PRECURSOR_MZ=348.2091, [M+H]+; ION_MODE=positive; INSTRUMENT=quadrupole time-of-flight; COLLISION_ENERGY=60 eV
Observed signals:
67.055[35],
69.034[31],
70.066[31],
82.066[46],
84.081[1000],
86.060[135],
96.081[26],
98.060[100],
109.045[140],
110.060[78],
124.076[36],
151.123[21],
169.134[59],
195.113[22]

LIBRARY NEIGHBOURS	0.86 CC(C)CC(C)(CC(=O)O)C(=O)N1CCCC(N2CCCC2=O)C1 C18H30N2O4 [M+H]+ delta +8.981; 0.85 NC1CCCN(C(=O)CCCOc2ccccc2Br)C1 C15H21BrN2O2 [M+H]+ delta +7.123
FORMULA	C19H26FN3O2
FRAGMENTS	109.045 C7H6F+, 86.060 C4H8NO+, 84.081 C5H10N+
GROUPS	lactam, urea, benzene ring, piperidine, aryl fluoride
SMILES	CC(Cc1ccccc1F)NC(=O)N1CCCC(N2CCCC2=O)C1
